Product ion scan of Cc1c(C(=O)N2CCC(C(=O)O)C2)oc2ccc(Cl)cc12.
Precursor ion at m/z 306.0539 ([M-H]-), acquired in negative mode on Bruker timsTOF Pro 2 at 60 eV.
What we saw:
MAJOR (above 30% of base peak):
101.0396 129.0345 137.0165
MODERATE (5-30%):
93.0341 165.0094
Collision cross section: 186.8
